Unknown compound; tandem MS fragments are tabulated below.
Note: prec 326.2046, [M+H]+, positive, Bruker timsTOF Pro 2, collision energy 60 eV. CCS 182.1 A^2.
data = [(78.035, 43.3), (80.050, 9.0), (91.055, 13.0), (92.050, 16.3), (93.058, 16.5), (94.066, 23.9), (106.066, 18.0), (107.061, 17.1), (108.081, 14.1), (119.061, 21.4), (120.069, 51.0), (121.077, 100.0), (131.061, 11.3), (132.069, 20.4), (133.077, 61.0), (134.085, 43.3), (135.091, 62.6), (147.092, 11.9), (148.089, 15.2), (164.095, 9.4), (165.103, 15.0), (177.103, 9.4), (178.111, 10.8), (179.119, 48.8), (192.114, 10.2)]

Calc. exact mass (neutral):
325.1966
Note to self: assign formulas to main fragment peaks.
179.119 C10H15N2O+; 178.111 C10H14N2O+; 165.103 C9H13N2O+; 135.091 C8H11N2+; 106.066 C7H8N+
Interpret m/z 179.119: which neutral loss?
C7H11F2N
Write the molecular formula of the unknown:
C17H25F2N3O
Inferred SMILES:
FC1(F)CCCCCC1NCc1ccc(N2CCOCC2)nc1
Compound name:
2,2-difluoro-N-{[6-(morpholin-4-yl)pyridin-3-yl]methyl}cycloheptan-1-amine
